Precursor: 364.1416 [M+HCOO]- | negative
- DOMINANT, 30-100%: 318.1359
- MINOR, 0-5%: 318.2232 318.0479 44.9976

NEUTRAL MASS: 319.1433
FORMULA: C18H17N5O
NEUTRAL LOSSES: CH2O2 (formic acid from the adduct) to 318.1359
GROUPS: amide; benzene ring; pyrazole; pyrimidine
SMILES: O=C(Nc1cccc(-c2ccn[nH]2)c1)c1ncnc2c1CCCC2
INSTRUMENT: Orbitrap ID-X
COLLISION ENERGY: 15% (normalized)
